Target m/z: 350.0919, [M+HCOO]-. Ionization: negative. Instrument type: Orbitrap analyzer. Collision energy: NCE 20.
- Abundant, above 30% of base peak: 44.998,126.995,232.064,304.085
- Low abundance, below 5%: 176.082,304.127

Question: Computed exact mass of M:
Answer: 305.0931
Question: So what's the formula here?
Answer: C15H16ClN3O2
Question: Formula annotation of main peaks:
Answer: 304.085 C15H15ClN3O2-; 232.064 C12H11ClN3-
Question: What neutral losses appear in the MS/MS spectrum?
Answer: CH2O2 (formic acid from the adduct) to 304.085
Question: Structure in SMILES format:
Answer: Cc1cc(CNC(=O)C(C)Oc2cccc(Cl)c2)ncn1
